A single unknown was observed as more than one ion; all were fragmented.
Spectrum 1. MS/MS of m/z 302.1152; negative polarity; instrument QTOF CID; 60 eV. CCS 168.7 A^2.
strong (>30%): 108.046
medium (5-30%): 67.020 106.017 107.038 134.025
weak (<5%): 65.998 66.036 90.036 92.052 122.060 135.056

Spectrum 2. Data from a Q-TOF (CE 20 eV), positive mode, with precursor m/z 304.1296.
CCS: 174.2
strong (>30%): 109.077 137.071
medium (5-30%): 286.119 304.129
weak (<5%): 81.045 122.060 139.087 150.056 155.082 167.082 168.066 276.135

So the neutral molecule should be 303.1225 from 302.1152 as [M-H]-, 303.1223 from 304.1296 as [M+H]+.
{"formula": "C15H17N3O4", "fragments": "from the [M+H]+ precursor, 286.119 C15H16N3O3+, 168.066 C8H10NO3+, 137.071 C7H9N2O+, 122.060 C7H8NO+, 109.077 C6H9N2+", "smiles": "CCn1ccc(CC(=O)Nc2cccc(OCC(=O)O)c2)n1"}
